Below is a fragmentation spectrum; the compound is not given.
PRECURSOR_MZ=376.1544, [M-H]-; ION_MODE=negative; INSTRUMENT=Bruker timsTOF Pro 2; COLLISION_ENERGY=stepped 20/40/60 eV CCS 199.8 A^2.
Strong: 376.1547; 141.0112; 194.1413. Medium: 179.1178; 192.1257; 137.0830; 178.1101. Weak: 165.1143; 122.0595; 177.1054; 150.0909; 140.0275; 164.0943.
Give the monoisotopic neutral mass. 377.1619
Molecular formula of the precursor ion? C18H23ClN5O2-
For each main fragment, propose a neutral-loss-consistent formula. 194.1413 C9H16N5-; 192.1257 C9H14N5-; 141.0112 C7H6ClO-
What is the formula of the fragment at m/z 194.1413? C9H16N5-
Precursor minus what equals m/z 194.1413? C9H7ClO2
What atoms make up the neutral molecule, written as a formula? C18H24ClN5O2
Number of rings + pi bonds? 9
Which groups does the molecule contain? amide; aniline nitrogen; benzene ring; piperidine; aryl chloride
Give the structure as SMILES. Cc1cc(Cl)ccc1OCC(=O)N1CCC(c2nc(N(C)C)n[nH]2)CC1
